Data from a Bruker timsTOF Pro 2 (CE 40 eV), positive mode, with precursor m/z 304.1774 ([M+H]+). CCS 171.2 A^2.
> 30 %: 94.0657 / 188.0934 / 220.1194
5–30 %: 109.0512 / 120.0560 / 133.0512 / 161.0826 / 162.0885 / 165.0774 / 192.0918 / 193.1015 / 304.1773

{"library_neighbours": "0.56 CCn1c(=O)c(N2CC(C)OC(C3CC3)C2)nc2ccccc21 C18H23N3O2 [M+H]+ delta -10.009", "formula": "C15H21N5O2", "smiles": "COCc1cc(N(CC2CCOC2)C2CC2)n2ncnc2n1", "name": "N-cyclopropyl-5-(methoxymethyl)-N-[(oxolan-3-yl)methyl]-[1,2,4]triazolo[1,5-a]pyrimidin-7-amine"}
